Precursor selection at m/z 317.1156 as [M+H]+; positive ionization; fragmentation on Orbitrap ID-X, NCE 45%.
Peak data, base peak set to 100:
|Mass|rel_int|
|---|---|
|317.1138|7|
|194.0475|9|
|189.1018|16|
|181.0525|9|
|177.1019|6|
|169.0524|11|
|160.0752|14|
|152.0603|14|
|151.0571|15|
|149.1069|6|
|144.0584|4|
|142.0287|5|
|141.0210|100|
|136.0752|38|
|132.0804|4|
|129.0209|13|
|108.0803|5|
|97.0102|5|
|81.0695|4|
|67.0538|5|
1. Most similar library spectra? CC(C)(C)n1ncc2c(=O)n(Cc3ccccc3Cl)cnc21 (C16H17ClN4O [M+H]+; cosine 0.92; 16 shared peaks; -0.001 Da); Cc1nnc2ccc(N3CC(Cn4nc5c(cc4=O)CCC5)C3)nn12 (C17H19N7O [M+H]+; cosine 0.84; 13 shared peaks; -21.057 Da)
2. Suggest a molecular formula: C16H17ClN4O
3. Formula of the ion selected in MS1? C16H18ClN4O+
4. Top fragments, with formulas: 189.1018 C11H13N2O+, 181.0525 C9H10ClN2+, 177.1019 C10H13N2O+, 169.0524 C8H10ClN2+, 160.0752 C10H10NO+, 149.1069 C9H13N2+, 141.0210 C6H6ClN2+, 129.0209 C5H6ClN2+
5. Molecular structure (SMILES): O=c1cc2c(nn1CC1CN(c3ccncc3Cl)C1)CCC2
